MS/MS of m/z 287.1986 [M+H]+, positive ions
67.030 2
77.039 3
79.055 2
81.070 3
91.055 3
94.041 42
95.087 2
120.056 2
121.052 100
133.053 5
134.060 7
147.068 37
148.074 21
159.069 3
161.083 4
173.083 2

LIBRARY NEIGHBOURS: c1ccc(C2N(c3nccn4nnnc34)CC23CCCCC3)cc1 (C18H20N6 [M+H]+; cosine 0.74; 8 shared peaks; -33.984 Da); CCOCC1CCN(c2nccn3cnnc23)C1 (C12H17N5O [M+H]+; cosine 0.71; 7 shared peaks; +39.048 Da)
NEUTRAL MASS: 286.1906
CANDIDATE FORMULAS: C17H25F3 (+1.7 ppm), C14H26F4O (-2.3 ppm), C15H22N6 (+2.5 ppm), C14H27ClN4 (-3.8 ppm), C12H26N6S (-9.2 ppm); 9 CHNOPSFCl formulas within 10 ppm
FORMULA: C15H22N6
FRAGMENTS: 91.055 C7H7+, 77.039 C6H5+
SMILES: CC(C)C1N(c2nccn3nnnc23)CC12CCCCC2
INSTRUMENT: Bruker timsTOF Pro 2
COLLISION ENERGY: 60 eV
CCS: 169.8
